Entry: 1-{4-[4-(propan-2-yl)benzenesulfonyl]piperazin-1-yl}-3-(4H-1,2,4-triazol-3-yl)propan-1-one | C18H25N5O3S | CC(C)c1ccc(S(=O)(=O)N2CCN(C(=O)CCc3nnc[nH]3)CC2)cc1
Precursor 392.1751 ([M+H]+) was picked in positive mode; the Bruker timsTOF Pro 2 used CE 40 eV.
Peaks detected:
85.077 32 C4H9N2+
86.085 14 C4H10N2+
96.056 55 C4H6N3+
119.086 6 C9H11+
124.051 100 C5H6N3O+
147.092 2
183.049 6 C9H11O2S+
269.133 82 C13H21N2O2S+
CCS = 192.5
